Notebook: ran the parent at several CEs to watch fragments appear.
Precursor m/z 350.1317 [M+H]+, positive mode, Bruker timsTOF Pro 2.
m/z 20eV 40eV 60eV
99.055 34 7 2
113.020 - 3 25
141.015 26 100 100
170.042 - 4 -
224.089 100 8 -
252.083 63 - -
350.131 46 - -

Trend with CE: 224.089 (C12H12F2NO+) dominant early, 141.015 (C7H3F2O+) dominant late.
Fragment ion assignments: 252.083 C13H12F2NO2+; 224.089 C12H12F2NO+; 141.015 C7H3F2O+; 113.020 C6H3F2+; 99.055 C4H7N2O+. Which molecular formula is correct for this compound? C17H17F2N3O3. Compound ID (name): 1-(2,6-difluorobenzoyl)-N-(5-methyl-1,2-oxazol-3-yl)piperidine-4-carboxamide. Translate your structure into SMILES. c1ccc(F)c(C(=O)N2CCC(C(=O)Nc3cc(C)on3)CC2)c1F.
